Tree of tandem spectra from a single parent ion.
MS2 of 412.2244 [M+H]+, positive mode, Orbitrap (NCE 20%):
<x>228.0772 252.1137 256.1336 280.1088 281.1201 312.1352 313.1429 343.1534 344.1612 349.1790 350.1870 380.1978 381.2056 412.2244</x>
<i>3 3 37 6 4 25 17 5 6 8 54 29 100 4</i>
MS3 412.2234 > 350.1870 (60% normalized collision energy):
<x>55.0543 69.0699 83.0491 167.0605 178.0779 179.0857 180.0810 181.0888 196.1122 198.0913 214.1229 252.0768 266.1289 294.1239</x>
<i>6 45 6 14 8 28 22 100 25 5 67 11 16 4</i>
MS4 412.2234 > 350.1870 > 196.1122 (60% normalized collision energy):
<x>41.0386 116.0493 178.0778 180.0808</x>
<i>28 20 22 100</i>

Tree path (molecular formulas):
C23H30N3O4+ -(C2H6O2)-> C21H24N3O2+ -(C7H10N2O2)-> C14H14N+
FORMULA: C23H29N3O4
CLASS: Organoheterocyclic compounds > Indoles and derivatives > Pyridoindoles
SMILES: C=CC(C)(C)C12C=C(OC)C(=O)N3C(C(C)C)C(=O)NC31N(OC)c1ccccc12
